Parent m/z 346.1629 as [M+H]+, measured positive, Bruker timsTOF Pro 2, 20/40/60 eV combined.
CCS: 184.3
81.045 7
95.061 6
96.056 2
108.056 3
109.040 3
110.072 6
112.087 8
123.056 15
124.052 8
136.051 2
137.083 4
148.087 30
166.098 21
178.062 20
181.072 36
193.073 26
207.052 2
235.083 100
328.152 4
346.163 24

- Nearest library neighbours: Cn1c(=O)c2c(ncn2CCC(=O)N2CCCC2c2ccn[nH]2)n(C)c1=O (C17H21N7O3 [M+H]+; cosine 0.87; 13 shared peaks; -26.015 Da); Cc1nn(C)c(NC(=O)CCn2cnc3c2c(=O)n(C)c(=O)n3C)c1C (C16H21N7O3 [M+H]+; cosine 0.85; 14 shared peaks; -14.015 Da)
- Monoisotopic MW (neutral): 345.1549
- Candidate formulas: C15H19N7O3 (+2.0 ppm), C11H24FN3O8 (+2.6 ppm), C11H27N3O7S (-3.9 ppm), C20H21F2NO2 (+4.6 ppm), C12H25F2N3O4S (+6.5 ppm); 52 CHNOPSFCl formulas within 10 ppm
- Determine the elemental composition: C15H19N7O3
- Major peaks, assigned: 235.083 C10H11N4O3+, 193.073 C8H9N4O2+, 181.072 C7H9N4O2+, 166.098 C8H12N3O+, 148.087 C8H10N3+
- SMILES: Cc1nn(C)cc1NC(=O)CCn1cnc2c1c(=O)n(C)c(=O)n2C
